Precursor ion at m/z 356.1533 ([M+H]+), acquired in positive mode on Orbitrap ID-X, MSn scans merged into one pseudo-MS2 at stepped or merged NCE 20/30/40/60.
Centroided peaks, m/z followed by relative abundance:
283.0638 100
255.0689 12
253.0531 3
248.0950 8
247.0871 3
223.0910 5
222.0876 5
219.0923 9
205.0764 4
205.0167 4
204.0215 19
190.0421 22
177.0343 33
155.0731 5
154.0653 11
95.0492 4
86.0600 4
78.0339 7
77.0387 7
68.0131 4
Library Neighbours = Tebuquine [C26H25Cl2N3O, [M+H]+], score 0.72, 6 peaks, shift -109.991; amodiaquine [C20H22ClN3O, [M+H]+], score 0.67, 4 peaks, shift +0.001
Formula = C20H22ClN3O
Fragments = 283.0638 C16H12ClN2O+; 255.0689 C15H12ClN2+; 219.0923 C15H11N2+
Diagnostic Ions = 77.0387 = phenyl
Rdbe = 11
Smiles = CC(C)(C)NCc1ccc(Nc2ccnc3cc(Cl)ccc23)cc1O
Name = N-tert-butyl isoquine
